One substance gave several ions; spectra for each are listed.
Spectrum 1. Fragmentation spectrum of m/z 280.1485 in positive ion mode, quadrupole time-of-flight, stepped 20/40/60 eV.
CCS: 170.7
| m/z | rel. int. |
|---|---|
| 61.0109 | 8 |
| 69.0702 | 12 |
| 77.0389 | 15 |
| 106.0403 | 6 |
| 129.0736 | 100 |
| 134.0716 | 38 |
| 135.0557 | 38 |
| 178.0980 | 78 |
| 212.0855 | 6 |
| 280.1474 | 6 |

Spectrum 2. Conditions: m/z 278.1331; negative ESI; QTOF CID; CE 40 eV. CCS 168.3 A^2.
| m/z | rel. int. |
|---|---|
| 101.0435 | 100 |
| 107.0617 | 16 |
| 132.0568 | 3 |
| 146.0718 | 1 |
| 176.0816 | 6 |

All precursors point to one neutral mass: 279.1412 from 280.1485 as [M+H]+, 279.1404 from 278.1331 as [M-H]-.
- What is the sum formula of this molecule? C14H21N3OS
- Top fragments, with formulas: from the [M-H]- precursor, 176.0816 C9H10N3O-, 132.0568 C7H6N3-, 107.0617 C6H7N2-, 101.0435 C5H9S-
- Propose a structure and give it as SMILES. O=C(NCCSC1CCCC1)c1cc(C2CC2)[nH]n1
